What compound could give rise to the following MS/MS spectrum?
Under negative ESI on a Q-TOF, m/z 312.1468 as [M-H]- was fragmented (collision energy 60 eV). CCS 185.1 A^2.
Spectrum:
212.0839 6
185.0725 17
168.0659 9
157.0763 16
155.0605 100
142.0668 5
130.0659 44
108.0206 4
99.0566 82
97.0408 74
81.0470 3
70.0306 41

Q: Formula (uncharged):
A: C16H19N5O2
Q: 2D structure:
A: Cc1ccc(-n2cc(NC(=O)N3CCNC(=O)C3)cn2)c(C)c1
